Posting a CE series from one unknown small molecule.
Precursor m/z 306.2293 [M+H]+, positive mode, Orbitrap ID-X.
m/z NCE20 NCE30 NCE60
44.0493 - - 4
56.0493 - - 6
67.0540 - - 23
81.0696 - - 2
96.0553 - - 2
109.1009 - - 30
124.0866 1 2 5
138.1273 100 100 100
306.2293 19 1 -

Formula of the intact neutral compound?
C16H27N5O
Structure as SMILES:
CCn1nc(C)c(CNC(=O)C2NCCC3CCCCC32)n1
